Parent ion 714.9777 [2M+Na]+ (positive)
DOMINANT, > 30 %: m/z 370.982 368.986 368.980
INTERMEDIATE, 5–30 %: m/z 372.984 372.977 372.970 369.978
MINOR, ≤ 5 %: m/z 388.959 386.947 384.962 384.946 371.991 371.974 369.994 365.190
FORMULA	C13H12Cl2N2O3S
INSTRUMENT	Bruker timsTOF Pro 2
COLLISION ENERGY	20 eV
CCS	257.5
